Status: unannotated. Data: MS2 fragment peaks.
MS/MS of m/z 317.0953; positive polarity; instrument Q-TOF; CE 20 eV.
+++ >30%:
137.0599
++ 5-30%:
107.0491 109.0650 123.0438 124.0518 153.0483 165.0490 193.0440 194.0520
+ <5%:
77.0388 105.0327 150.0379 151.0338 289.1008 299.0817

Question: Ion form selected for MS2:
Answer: [M+H]+
Question: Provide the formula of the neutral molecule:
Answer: C16H16N2O3S
Question: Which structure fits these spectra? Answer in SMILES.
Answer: COc1ccc(OCC(=O)Nc2sc(C)c(C)c2C#N)cc1
